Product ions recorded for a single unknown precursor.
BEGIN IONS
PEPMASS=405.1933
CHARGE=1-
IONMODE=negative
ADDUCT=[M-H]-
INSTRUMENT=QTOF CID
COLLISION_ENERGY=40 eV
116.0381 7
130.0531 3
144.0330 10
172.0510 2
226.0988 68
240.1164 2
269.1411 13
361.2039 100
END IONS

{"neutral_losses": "CO2 (carbon dioxide) to 361.2039", "formula": "C23H26N4O3", "groups": "carboxylic acid, amide, tertiary amine, benzene ring, piperidine, pyrazole", "name": "5-(4-{[benzyl(methyl)amino]methyl}piperidine-1-carbonyl)-1H-indazole-3-carboxylic acid", "smiles": "CN(Cc1ccccc1)CC1CCN(C(=O)c2ccc3[nH]nc(C(=O)O)c3c2)CC1"}
